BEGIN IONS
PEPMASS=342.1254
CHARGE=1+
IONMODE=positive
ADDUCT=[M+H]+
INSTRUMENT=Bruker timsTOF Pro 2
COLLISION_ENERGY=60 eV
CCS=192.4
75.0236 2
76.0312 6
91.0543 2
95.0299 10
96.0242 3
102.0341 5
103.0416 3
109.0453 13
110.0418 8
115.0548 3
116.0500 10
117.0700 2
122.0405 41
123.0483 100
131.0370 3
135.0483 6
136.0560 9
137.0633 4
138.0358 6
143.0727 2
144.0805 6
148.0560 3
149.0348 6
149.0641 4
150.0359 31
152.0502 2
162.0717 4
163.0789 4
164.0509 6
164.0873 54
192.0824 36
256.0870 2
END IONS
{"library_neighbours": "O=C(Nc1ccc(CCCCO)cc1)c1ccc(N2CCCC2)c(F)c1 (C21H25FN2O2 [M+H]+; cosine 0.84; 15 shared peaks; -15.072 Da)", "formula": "C18H16FN3O3", "fragments": "164.0873 C10H11FN+; 123.0483 C7H6FN+; 122.0405 C7H5FN+", "smiles": "O=C(Nc1ccc2oc(=O)[nH]c2c1)c1ccc(N2CCCC2)c(F)c1"}
